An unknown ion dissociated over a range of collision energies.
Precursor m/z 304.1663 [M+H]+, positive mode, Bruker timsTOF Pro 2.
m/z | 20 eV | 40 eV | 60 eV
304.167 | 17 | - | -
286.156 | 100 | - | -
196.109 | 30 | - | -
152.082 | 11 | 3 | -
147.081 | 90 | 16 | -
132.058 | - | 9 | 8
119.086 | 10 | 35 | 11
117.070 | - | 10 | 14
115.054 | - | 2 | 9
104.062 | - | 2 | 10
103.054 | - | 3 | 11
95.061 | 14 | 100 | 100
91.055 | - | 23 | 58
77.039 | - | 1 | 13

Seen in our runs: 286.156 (C16H20N3O2+) tops the low-energy scan, 95.061 (C5H7N2+) tops the high-energy scan.
Q: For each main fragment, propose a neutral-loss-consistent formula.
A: 286.156 C16H20N3O2+, 196.109 C9H14N3O2+, 152.082 C7H10N3O+, 147.081 C10H11O+, 119.086 C9H11+, 117.070 C9H9+, 104.062 C8H8+, 103.054 C8H7+
Q: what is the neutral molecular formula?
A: C16H21N3O3
Q: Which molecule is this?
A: N-[2-hydroxy-3-(3-methylphenoxy)propyl]-2-(4-methyl-1H-pyrazol-1-yl)acetamide
Q: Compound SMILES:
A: n1(CC(=O)NCC(O)COc2cccc(C)c2)cc(C)cn1
